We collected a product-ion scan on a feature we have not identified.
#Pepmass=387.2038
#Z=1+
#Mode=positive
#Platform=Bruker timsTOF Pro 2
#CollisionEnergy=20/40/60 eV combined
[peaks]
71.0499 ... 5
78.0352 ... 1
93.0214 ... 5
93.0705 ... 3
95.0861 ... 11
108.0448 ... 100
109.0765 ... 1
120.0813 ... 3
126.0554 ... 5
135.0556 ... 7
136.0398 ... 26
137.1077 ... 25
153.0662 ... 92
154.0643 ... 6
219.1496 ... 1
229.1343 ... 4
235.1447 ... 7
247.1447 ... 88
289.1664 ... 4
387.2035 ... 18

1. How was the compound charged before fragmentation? [M+H]+
2. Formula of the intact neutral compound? C20H26N4O4
3. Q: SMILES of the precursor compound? COc1ccnc(C(=O)NC2(c3noc(C4CCCO4)n3)CCCCCC2)c1
4. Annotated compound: 4-methoxy-N-{1-[5-(oxolan-2-yl)-1,2,4-oxadiazol-3-yl]cycloheptyl}pyridine-2-carboxamide
